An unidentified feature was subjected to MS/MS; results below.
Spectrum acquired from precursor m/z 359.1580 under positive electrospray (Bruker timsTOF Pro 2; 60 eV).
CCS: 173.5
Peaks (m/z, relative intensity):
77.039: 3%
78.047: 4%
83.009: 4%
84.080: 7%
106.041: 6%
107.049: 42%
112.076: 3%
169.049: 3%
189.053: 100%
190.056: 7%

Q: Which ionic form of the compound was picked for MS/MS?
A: [M+H]+
Q: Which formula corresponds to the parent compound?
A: C17H21F3N2O3
Q: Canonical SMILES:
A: CC(=O)N1CCC(C(=O)NCc2ccc(OCC(F)(F)F)cc2)CC1
